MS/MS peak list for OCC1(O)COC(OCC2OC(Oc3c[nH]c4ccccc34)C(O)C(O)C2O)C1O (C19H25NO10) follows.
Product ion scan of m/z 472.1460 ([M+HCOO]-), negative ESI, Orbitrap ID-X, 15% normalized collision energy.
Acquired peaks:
89.024: 26
233.066: 28
293.086: 305
426.138: 999
